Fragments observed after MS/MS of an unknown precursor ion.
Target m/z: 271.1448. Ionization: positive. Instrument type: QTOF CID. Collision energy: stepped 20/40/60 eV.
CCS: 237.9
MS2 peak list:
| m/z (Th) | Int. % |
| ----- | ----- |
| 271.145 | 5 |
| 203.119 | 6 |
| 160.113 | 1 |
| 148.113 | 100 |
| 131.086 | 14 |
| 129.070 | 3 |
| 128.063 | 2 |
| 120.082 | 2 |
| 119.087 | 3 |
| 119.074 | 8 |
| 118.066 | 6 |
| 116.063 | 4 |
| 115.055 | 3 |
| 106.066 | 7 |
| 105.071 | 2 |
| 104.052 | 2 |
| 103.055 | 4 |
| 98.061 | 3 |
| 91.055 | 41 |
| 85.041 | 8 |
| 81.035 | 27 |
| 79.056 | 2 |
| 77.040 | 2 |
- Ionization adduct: [M+H]+
- Exact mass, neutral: 270.1368
- Parent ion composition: C16H19N2O2+
- Annotated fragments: 148.113 C10H14N+, 91.055 C7H7+, 81.035 C5H5O+
- Deduce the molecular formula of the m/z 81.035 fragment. C5H5O+
- Neutral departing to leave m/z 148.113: C6H5NO2
- Formula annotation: C16H18N2O2
- Double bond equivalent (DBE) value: 9
- Detected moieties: urea, benzene ring, furan
- Output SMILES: C(NC(=O)NCC1(c2ccccc2)CC1)c1ccco1
- Name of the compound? 1-[(furan-2-yl)methyl]-3-[(1-phenylcyclopropyl)methyl]urea
